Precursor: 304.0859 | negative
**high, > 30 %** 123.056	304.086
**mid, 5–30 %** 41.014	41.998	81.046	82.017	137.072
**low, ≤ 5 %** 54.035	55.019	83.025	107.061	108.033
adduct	[M-H]-
candidate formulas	C15H16ClN3O2 (+0.2 ppm), C7H18Cl2FN7O (-0.7 ppm), C13H12FN5O3 (+2.5 ppm), C13H20FNO2S2 (+4.0 ppm); 21 CHNOPSFCl formulas within 5 ppm
formula	C15H16ClN3O2
precursor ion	C15H15ClN3O2-
rdbe	9
groups	amide, benzene ring, pyrimidine, aryl chloride
smiles	Cc1ccc(NC(=O)Cn2cnc(C)c(C)c2=O)cc1Cl
instrument	Orbitrap ID-X, MSn scans merged into one pseudo-MS2
collision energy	merged NCE 20/40/45/60
